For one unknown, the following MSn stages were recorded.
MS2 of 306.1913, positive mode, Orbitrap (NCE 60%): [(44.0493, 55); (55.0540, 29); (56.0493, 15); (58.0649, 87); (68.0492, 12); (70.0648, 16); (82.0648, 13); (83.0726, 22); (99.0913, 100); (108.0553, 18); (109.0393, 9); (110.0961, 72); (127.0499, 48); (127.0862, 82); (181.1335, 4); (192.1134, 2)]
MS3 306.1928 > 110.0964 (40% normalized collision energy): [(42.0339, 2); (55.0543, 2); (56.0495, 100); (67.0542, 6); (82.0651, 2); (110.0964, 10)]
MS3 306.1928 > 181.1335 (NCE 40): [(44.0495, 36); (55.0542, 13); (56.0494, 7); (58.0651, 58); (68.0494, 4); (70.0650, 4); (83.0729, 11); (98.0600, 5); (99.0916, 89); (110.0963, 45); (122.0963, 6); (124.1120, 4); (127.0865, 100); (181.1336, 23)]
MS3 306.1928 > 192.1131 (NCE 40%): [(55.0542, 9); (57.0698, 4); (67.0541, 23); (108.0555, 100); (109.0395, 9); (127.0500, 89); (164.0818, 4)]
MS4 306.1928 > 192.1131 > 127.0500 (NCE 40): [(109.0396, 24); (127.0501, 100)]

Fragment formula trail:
C15H24N5O2+ -(C8H12N4O2)-> C7H12N+
C15H24N5O2+ -(C5H7N3O)-> C10H17N2O+
C15H24N5O2+ -(C5H10N2O)-> C10H14N3O+
- Which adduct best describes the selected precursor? [M+H]+
- Neutral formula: C15H23N5O2
- Predicted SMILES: CN1CCC(N2CCC(NC(=O)c3cn(C)cn3)CC2)C1=O
